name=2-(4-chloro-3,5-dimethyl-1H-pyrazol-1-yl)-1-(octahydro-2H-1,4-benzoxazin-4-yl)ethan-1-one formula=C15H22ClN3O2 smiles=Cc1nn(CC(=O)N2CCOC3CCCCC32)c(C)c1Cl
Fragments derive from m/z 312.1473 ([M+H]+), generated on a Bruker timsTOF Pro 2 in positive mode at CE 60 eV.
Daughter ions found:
{"msms": {"74.9998": 7, "77.0387": 20, "79.0544": 14, "80.0498": 23, "81.0573": 21, "81.0702": 7, "102.0109": 22, "107.0610": 9, "108.0684": 7, "116.0267": 23, "143.0377": 100}}
Ion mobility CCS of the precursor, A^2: 174.7
